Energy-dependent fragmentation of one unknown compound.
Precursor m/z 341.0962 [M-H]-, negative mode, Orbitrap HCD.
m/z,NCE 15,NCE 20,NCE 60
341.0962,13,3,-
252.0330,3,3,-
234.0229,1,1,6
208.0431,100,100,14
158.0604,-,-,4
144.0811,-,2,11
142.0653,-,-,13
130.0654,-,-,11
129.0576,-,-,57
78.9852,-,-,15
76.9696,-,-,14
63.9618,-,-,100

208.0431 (C10H10NO2S-) dominates at low energy and 63.9618 (O2S-) at high energy.
What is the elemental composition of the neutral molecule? C18H18N2O3S. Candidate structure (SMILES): Cc1ccc(NC(=O)CS(=O)(=O)c2cn(C)c3ccccc23)cc1.
